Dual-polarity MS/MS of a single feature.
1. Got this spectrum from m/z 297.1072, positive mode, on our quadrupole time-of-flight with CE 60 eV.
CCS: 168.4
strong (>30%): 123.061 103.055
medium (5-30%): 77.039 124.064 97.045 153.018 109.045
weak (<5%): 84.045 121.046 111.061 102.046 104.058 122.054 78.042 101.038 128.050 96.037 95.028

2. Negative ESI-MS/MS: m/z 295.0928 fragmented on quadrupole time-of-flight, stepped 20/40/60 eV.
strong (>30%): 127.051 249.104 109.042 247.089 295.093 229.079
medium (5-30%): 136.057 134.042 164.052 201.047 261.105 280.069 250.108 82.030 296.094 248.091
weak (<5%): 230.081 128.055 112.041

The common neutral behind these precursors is 296.0999 from 297.1072 as [M+H]+; 296.1001 from 295.0928 as [M-H]-.
Deduce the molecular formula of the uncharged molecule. C14H17FN2O2S
Fragment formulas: from the [M-H]- precursor, 249.104 C13H14FN2O2-, 247.089 C13H12FN2O2-, 229.079 C13H10FN2O-, 136.057 C8H7FN-, 127.051 C5H7N2O2-
Identify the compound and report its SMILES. CSCc1cc(F)ccc1CNC(=O)C1CCC(=O)N1
